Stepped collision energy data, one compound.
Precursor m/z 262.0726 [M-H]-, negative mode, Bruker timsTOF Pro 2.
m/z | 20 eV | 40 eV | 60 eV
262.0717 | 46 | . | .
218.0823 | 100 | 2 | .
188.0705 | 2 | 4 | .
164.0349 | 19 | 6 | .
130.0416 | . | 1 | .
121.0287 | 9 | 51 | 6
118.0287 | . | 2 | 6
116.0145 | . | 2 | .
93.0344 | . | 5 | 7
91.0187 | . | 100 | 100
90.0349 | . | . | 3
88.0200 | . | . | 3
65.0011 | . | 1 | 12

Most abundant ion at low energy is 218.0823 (C12H12NO3-); at high energy it is 91.0187 (C6H3O-).
Question: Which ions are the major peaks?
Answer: 218.0823 C12H12NO3-, 164.0349 C8H6NO3-, 121.0287 C7H5O2-, 91.0187 C6H3O-
Question: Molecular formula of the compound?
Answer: C13H13NO5
Question: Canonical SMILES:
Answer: O=C(O)C1CCN(C(=O)c2ccc3c(c2)OCO3)C1
